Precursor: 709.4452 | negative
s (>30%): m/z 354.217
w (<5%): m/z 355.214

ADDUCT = [2M-H]-
FORMULA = C21H29N3O2
INSTRUMENT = Bruker timsTOF Pro 2
COLLISION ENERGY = 40 eV
CCS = 269.9
